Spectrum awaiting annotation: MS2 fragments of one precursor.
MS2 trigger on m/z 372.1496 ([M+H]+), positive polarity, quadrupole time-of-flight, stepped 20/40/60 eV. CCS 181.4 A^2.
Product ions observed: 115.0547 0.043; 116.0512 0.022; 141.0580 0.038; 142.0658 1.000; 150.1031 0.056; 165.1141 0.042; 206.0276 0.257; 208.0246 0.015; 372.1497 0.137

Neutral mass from [M+H]+: 372.1496 - 1.0073 = 371.1423 Da.
Accurate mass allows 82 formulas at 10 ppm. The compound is C18H21N5O2S (+2.0 ppm, 11 rings plus double bonds).
Assign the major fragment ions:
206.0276 C10H8NO2S+, loss of C8H14N4
165.1141 C8H13N4+, loss of C10H9NO2S
150.1031 C8H12N3+, loss of C10H10N2O2S
142.0658 C10H8N+, loss of C8H14N4O2S
141.0580 C10H7N+, loss of C8H15N4O2S
Which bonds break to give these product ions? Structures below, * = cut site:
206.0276 *S(=O)(=O)Cc1cccc2cccnc12
165.1141 *NC1CCCn2nc(CC)nc21
150.1031 *C1CCCn2nc(CC)nc21
142.0658 *Cc1cccc2cccnc12
So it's CCc1nc2n(n1)CCCC2NS(=O)(=O)Cc1cccc2cccnc12, which fits C18H21N5O2S.
Note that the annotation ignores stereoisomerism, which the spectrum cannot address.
